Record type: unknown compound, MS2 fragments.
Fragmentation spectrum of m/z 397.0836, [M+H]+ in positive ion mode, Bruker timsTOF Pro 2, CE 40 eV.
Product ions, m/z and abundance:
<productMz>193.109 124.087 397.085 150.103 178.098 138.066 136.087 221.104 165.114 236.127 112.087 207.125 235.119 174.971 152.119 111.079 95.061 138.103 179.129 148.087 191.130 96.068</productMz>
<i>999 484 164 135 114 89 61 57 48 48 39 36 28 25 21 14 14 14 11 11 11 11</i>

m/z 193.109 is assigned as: C9H13N4O+. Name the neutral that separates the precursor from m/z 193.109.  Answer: C8H6Cl2O2. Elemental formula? C17H18Cl2N4O3. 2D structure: Cc1cc(N2CCC(NC(=O)COc3ccc(Cl)c(Cl)c3)C2=O)n(C)n1. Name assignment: 2-(3,4-dichlorophenoxy)-N-[1-(1,3-dimethyl-1H-pyrazol-5-yl)-2-oxopyrrolidin-3-yl]acetamide.
